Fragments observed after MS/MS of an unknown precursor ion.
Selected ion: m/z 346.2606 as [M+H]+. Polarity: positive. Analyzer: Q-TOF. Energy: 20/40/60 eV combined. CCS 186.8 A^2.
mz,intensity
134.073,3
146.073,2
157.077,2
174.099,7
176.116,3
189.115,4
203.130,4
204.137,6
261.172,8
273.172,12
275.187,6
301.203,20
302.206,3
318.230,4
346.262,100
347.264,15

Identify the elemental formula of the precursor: C19H32N5O+
Write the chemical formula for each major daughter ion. 301.203 C17H25N4O+, 273.172 C15H21N4O+, 261.172 C14H21N4O+
Which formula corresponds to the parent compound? C19H31N5O
Proposed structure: Cc1nc(C(=O)N2CCC(C)CC2)nc(N2CCC(N(C)C)C2)c1C
